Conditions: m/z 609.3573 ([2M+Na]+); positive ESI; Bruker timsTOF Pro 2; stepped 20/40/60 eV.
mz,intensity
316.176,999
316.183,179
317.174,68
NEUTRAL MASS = 293.1852
FORMULA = C14H23N5O2
